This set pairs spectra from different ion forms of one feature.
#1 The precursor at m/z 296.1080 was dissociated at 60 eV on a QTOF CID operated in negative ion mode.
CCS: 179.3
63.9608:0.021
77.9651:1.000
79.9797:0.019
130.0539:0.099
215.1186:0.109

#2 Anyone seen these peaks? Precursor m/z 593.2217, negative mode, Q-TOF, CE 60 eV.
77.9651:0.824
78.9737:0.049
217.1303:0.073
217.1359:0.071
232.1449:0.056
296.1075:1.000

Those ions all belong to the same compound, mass 297.1153 from 296.1080 as [M-H]-, 297.1145 from 593.2217 as [2M-H]-.
Q: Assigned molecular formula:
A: C13H19N3O3S
Q: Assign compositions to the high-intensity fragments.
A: from the [2M-H]- precursor, 296.1075 C13H18N3O3S-; 217.1359 C13H17N2O-; 78.9737 HNO2S-; 77.9651 NO2S-
Q: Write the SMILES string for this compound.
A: CC(C)(C)C(=O)Nc1ccc2c(c1)N(S(N)(=O)=O)CC2
